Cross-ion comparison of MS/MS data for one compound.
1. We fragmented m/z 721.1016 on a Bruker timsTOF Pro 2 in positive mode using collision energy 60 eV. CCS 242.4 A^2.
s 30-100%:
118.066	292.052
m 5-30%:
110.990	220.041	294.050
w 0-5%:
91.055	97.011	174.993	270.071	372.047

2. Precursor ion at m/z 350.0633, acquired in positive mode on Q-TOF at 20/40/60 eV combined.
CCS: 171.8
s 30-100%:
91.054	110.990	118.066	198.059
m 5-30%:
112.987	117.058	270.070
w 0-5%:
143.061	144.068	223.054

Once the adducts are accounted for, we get 349.0562 from 721.1016 as [2M+Na]+; 349.0560 from 350.0633 as [M+H]+.
Q: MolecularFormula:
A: C15H15N3O3S2
Q: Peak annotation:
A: from the [2M+Na]+ precursor, 292.052 C14H11N3NaOS+; 220.041 C9H11NNaO2S+; 118.066 C8H8N+
Q: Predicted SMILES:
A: CS(=O)(=O)Cc1ccccc1NCc1noc(-c2cccs2)n1
